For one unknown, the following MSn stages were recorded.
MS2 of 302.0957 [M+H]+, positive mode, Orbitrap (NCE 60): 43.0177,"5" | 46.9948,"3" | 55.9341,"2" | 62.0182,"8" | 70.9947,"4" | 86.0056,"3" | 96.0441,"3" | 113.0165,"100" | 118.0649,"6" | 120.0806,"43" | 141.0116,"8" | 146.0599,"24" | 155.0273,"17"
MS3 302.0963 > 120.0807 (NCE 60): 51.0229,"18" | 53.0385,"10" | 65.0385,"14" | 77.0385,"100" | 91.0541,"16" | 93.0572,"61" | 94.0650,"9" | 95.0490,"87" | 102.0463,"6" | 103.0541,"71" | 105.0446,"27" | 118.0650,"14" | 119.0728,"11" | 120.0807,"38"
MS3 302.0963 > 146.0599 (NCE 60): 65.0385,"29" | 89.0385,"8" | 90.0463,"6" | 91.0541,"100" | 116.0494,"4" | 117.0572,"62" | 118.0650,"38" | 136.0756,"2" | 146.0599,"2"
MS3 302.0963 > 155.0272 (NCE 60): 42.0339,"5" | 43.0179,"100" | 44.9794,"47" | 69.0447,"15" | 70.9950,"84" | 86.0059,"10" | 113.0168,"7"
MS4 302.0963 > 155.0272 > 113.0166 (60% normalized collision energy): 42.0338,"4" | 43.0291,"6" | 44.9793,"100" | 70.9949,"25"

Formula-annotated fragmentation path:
C15H16N3O2S+ -(C7H6N2O2S)-> C8H10N+
C15H16N3O2S+ -(C6H8N2OS)-> C9H8NO+
C15H16N3O2S+ -(C9H9NO)-> C6H7N2OS+ -(C2H2O)-> C4H5N2S+
Question: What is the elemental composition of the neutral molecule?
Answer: C15H15N3O2S
Question: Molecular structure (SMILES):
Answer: O=C(C)Nc1nc(CC(=O)N2CCc3ccccc32)cs1
